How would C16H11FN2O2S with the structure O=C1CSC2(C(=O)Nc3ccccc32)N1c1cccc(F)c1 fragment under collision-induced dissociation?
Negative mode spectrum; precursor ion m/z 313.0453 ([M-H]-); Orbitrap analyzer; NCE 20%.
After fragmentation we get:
116.050 23 C8H6N-
148.022 22 C8H6NS-
176.017 302 C9H6NOS-
235.067 633 C15H8FN2-
239.062 55 C14H8FN2O-
249.048 28 C15H9N2S-
269.054 987 C15H10FN2S-
313.044 999 C16H10FN2O2S-
